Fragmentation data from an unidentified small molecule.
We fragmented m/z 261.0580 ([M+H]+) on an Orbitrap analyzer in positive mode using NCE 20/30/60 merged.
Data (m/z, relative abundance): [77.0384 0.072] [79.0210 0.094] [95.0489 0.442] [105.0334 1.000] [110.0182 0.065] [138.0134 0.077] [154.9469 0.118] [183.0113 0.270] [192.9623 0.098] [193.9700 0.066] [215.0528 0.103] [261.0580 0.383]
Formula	C14H12O3S
Groups	carboxylic acid; ketone; benzene ring; thiophene
Smiles	CC(C(=O)O)c1ccc(C(=O)c2ccccc2)s1
Name	tiaprofenic acid
